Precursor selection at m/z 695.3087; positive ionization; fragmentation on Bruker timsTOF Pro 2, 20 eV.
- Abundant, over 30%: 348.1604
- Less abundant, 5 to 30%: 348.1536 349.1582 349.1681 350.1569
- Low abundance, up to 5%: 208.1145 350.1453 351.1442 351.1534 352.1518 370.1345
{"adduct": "[2M+H]+", "formula": "C17H22ClN5O", "smiles": "O=C(NCCCn1ccnc1)NC1CCN(c2cccc(Cl)c2)C1"}
